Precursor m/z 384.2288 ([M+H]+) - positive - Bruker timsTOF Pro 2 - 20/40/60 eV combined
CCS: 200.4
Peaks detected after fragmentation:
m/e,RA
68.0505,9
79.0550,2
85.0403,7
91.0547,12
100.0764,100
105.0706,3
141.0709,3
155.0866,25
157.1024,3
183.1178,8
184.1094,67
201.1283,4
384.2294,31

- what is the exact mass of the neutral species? 383.2209
- Candidate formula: C22H29N3O3
- Product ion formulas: 201.1283 C14H17O+; 184.1094 C8H14N3O2+; 183.1178 C14H15+; 155.0866 C12H11+; 100.0764 C5H10NO+; 91.0547 C7H7+; 85.0403 C3H5N2O+; 68.0505 C4H6N+
- SMILES: COC1CC(c2nnc(C)o2)N(C(=O)CC2CCC(c3ccccc3)CC2)C1
